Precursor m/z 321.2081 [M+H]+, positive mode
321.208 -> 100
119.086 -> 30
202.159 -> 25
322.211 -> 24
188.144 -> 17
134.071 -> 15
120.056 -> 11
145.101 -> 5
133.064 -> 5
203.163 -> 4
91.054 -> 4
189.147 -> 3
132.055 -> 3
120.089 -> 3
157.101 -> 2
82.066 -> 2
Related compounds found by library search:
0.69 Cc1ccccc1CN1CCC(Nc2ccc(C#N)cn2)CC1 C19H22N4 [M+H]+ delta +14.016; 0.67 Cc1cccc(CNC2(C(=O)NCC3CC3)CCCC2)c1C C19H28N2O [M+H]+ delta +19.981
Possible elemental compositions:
C20H24N4 (+2.3 ppm), C16H29FO5 (+2.9 ppm), C17H28N4S (-8.3 ppm); 18 CHNOPSFCl formulas within 10 ppm
Provide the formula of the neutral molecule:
C20H24N4
Give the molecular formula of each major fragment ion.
202.159 C14H20N+, 188.144 C13H18N+, 134.071 C7H8N3+, 120.056 C6H6N3+, 119.086 C9H11+
Diagnostic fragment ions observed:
91.054 = benzyl/tropylium
Elucidated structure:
Cc1cccc(C2CCCCN2Cc2cnc3ncccn23)c1C
MS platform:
Bruker timsTOF Pro 2
Energy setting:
stepped 20/40/60 eV
CCS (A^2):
173.2
